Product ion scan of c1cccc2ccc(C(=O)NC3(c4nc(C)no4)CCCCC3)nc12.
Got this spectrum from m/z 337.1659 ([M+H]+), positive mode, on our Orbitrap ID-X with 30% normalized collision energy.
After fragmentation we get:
337.1648 21 C19H21N4O2+
253.1643 3
253.1333 91 C16H17N2O+
235.1229 7 C16H15N2+
225.1385 14 C15H17N2+
174.0547 42
173.0708 100 C10H9N2O+
165.1020 45 C9H13N2O+
156.0440 7 C10H6NO+
155.0603 5 C10H7N2+
146.0598 24 C9H8NO+
128.0495 6 C9H6N+
119.0490 13
81.0696 10 C6H9+
